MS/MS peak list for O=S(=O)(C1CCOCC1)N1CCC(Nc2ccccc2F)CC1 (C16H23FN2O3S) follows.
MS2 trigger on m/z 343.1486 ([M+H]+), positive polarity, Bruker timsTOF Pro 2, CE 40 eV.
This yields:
MEDIUM (5-30%): 124.1120,152.0876 | STRONG (above 30% of base peak): 67.0546,84.0810,85.0650,96.0811,98.0967,164.0877
Ion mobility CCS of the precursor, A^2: 175.5
